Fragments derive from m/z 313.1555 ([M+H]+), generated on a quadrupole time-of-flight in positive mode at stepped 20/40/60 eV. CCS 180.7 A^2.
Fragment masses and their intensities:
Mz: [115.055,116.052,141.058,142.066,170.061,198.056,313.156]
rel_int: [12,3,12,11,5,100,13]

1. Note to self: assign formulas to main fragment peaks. 198.056 C12H8NO2+; 170.061 C11H8NO+; 142.066 C10H8N+; 141.058 C10H7N+
2. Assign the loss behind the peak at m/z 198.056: C6H13NO
3. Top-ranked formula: C18H20N2O3
4. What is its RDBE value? 10
5. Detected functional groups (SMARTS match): amide; benzene ring; pyridine; pyrrolidine
6. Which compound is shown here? 3-{4-[(3S)-3-ethoxypyrrolidine-1-carbonyl]phenoxy}pyridine
7. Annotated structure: CCOC1CCN(C(=O)c2ccc(Oc3cccnc3)cc2)C1
